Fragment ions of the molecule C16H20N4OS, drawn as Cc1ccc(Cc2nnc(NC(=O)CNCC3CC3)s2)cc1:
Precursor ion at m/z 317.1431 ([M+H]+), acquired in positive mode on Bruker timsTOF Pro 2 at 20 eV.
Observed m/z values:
84.082 10 C5H10N+
206.075 100 C10H12N3S+
246.071 4 C12H12N3OS+
260.122 9
263.097 11 C12H15N4OS+
317.144 40 C16H21N4OS+
CCS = 185.7
